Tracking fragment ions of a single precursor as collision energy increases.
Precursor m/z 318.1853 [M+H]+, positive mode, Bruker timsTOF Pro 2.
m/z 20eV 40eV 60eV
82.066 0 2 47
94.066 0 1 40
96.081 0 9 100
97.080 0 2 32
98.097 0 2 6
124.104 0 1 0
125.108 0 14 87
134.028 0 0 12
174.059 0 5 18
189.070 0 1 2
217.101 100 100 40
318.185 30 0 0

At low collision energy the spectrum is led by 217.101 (C9H17N2O2S+); at high energy, 96.081 (C6H10N+) takes over.
{"formula": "C14H27N3O3S", "smiles": "CCN(CC)C(=O)C(C)N1CCC(N2CCCS2(=O)=O)C1", "name": "2-[3-(1,1-dioxo-1lambda6,2-thiazolidin-2-yl)pyrrolidin-1-yl]-N,N-diethylpropanamide"}
